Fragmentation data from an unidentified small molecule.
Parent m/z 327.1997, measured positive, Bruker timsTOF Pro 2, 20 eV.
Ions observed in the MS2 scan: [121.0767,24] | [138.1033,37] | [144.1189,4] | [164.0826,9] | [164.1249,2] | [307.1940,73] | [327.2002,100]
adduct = [M+H]+
formula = C16H24F2N4O
smiles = O=C(NCCC1CCC(F)(F)CC1)NC1CCc2[nH]ncc2C1
name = 1-[2-(4,4-difluorocyclohexyl)ethyl]-3-(4,5,6,7-tetrahydro-1H-indazol-5-yl)urea
